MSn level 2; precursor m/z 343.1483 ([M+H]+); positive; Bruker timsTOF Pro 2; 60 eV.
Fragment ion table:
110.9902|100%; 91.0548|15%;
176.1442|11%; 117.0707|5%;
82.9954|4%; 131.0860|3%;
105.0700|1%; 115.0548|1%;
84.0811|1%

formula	C19H22N2O2S
smiles	c1ccsc1C(=O)NCC(=O)N1CCC(Cc2ccccc2)CC1
